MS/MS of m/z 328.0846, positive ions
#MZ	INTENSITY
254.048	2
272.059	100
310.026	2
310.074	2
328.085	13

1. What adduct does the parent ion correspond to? [M+H]+
2. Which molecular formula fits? C17H14ClN3O2
3. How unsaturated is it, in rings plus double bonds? 12
4. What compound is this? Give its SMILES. C(=O)(CC)Nc1ccccc1-c1nc2cc(Cl)ccc2[nH]c1=O
5. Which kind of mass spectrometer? Orbitrap ID-X
6. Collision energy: 15% (normalized)
